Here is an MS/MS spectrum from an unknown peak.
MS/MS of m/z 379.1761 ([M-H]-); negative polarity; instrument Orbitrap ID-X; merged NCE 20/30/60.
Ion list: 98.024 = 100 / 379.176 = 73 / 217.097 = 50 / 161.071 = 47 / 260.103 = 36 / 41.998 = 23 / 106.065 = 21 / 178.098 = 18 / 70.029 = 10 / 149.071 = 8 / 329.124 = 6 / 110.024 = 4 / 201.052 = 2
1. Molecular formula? C21H24N4O3
2. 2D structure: C(CC(=O)NCc1cccnc1)NC(=O)C1CC(=O)N(Cc2ccccc2)C1
